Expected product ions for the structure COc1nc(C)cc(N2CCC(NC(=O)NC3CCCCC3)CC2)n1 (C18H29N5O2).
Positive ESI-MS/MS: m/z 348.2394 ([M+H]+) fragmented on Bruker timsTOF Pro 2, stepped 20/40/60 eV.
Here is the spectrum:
123.0558 ... 6% C6H7N2O+; 152.0823 ... 31% C7H10N3O+; 163.0626 ... 4%; 178.0981 ... 5% C9H12N3O+; 206.1292 ... 20% C11H16N3O+;
223.1558 ... 9% C11H19N4O+; 249.1358 ... 100% C12H17N4O2+; 348.2405 ... 80% C18H30N5O2+
